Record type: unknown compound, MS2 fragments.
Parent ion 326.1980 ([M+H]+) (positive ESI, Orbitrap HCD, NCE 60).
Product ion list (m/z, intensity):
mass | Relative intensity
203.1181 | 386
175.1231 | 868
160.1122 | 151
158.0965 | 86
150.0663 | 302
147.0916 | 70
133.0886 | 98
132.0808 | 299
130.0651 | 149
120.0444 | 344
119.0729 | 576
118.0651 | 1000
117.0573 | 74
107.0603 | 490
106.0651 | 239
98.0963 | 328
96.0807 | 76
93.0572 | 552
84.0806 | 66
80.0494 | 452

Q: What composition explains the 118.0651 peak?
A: C8H8N+
Q: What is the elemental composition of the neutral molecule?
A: C18H23N5O
Q: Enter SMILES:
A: c1cnccc1C1CCCCCN1C(=O)NCc1ccnc(C)n1
